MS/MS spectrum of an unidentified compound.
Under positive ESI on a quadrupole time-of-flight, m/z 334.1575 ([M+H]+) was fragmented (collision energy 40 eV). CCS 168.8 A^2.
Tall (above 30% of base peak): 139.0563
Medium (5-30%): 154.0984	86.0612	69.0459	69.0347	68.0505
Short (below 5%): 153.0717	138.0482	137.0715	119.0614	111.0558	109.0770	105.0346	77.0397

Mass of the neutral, [M+H]+ basis: 334.1575 - 1.0073 = 333.1502 Da
A 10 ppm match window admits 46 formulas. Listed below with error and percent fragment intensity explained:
C14H21F2N3O4 +0.6 ppm, 100%
C10H20FN9OS +2.0 ppm, 100%
C17H23N3O2S -2.6 ppm, 100%
C17H20FN3O3 +4.1 ppm, 100%
C12H18F3N7O -6.8 ppm, 100%
Coverage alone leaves C17H20FN3O3 and C14H21F2N3O4 tied. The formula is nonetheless C17H20FN3O3 (+4.1 ppm, RDBE 9).
Annotated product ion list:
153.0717 C9H10FO+, loss of C8H11N3O2
139.0563 C8H8FO+, loss of C9H13N3O2
86.0612 C4H8NO+, loss of C13H13FN2O2
69.0459 C3H5N2+, loss of C14H16FNO3
69.0347 C4H5O+, loss of C13H16FN3O2
68.0505 C4H6N+, loss of C13H15FN2O3
Result: 3-(3-fluoro-4-methoxyphenyl)-N-[(1S,2R,3R)-3-hydroxy-2-(1H-pyrazol-1-yl)cyclobutyl]propanamide | C17H20FN3O3 | COc1ccc(CCC(=O)NC2CC(O)C2n2cccn2)cc1F
